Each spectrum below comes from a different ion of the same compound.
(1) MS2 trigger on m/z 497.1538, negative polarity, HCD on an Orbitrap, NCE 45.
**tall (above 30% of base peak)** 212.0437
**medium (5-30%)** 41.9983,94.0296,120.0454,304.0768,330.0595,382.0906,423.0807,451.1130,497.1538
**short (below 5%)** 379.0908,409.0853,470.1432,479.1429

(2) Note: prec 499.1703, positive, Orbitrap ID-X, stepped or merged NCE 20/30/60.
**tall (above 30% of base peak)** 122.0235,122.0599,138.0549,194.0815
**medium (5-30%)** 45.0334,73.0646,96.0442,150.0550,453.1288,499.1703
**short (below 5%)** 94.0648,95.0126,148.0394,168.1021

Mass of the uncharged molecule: 498.1611 from 497.1538 as [M-H]-, 498.1630 from 499.1703 as [M+H]+.
Formula	C24H21F3N6O3
Fragments	from the [M-H]- precursor, 451.1130 C22H14F3N6O2-; 212.0437 C9H5F3N3-; 120.0454 C7H6NO-; 94.0296 C5H4NO-; 41.9983 CNO-
Smiles	CCOCCn1cc(C(=O)Nc2ccc(-n3nc(-c4cccnc4)cc3C(F)(F)F)cn2)ccc1=O
